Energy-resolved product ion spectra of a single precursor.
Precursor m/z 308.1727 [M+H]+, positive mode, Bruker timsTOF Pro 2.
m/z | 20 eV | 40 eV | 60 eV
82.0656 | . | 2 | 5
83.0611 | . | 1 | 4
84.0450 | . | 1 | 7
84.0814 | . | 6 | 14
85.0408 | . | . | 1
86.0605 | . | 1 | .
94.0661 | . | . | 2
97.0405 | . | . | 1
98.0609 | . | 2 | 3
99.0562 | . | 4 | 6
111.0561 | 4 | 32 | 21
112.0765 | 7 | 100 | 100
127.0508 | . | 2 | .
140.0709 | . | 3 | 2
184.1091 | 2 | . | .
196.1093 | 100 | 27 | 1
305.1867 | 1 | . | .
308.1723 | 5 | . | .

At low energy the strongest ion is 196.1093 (C9H14N3O2+), but at high energy 112.0765 (C6H10NO+) outgrows it.
{"fragments": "196.1093 C9H14N3O2+; 112.0765 C6H10NO+; 111.0561 C5H7N2O+; 84.0814 C5H10N+", "formula": "C14H21N5O3", "smiles": "Cc1nnc(C2CN(Cc3noc(C(C)C)n3)CC(C)O2)o1", "name": "(2R,6R)-2-methyl-6-(5-methyl-1,3,4-oxadiazol-2-yl)-4-{[5-(propan-2-yl)-1,2,4-oxadiazol-3-yl]methyl}morpholine"}
